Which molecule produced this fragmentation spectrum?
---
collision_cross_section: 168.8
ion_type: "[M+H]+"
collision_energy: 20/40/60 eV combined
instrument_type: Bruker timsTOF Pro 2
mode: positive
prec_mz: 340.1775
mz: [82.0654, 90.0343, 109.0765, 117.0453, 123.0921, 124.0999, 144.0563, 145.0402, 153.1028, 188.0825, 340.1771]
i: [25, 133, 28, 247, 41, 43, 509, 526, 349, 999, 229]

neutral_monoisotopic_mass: 339.1695. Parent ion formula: C18H22N5O2+. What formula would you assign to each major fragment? 188.0825 C10H10N3O+, 145.0402 C8H5N2O+, 144.0563 C8H6N3+. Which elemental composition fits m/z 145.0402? C8H5N2O+. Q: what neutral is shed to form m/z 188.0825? C8H12N2O. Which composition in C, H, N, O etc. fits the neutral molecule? C18H21N5O2. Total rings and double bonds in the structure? 11. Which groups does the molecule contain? amide, benzene ring, morpholine, pyrazole. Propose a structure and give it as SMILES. Cc1nn(C)c(C)c1C1COCCN1C(=O)c1cccc2cn[nH]c12.
